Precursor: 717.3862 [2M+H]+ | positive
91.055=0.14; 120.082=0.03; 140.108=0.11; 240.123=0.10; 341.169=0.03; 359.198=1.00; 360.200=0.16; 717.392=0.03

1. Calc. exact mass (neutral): 358.1893
2. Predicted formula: C20H26N2O4
3. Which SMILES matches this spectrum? O=C(O)CCC1CCCN(C(=O)C2CC(=O)N(Cc3ccccc3)C2)C1
4. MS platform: Bruker timsTOF Pro 2
5. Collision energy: 20/40/60 eV combined
6. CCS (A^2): 257.1
